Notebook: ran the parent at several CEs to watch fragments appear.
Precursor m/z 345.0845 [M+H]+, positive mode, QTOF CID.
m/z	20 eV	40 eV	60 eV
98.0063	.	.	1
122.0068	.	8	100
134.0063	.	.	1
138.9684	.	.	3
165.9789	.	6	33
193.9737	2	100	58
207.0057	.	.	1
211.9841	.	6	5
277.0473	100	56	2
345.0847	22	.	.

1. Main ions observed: 277.0473 C13H13N2OS2+, 193.9737 C8H4NOS2+, 165.9789 C7H4NS2+
2. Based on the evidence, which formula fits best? C16H16N4OS2
3. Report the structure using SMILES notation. O=C(c1csc(-c2cccs2)n1)N1CCCC1Cn1cccn1
